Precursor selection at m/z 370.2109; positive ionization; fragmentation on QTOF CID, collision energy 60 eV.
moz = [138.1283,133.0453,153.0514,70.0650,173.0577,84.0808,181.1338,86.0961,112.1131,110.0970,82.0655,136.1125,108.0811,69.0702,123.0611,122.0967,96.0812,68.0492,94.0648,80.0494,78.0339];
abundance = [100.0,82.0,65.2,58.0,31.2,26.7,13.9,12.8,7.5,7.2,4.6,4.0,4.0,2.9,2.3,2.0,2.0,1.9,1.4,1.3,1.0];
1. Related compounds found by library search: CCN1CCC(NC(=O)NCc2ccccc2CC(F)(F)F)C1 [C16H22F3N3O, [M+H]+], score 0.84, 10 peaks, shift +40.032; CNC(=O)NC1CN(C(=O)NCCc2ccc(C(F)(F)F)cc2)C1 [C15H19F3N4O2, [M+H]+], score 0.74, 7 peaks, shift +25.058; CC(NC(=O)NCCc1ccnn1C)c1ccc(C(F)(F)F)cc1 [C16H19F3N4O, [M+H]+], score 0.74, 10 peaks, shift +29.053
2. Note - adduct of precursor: [M+H]+
3. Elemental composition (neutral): C19H26F3N3O
4. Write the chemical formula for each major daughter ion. 153.0514 C9H7F2+, 138.1283 C9H16N+, 133.0453 C9H6F+
5. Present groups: tertiary amine; urea; benzene ring; piperidine; trifluoromethyl
6. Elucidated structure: O=C(NCc1ccccc1CC(F)(F)F)NC1CC(N2CCCCC2)C1
7. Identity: 3-[3-(piperidin-1-yl)cyclobutyl]-1-{[2-(2,2,2-trifluoroethyl)phenyl]methyl}urea
